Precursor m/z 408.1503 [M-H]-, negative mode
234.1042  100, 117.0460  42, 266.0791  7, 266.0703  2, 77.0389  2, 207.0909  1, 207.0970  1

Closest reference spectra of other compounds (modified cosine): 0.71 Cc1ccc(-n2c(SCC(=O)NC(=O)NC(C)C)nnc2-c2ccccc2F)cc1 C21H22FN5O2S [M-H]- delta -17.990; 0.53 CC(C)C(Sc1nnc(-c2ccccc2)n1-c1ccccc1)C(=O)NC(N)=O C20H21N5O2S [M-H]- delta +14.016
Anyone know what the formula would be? C21H23N5O2S
Which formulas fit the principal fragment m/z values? 234.1042 C15H12N3-
Can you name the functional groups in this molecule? amide; imide; urea; thioether; benzene ring
Write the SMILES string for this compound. N(C(=O)NC(=O)CSc1nnc(-c2cccc(C)c2)n1-c1ccccc1)C(C)C
Instrument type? Bruker timsTOF Pro 2
CE: 60 eV
CCS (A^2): 200.7
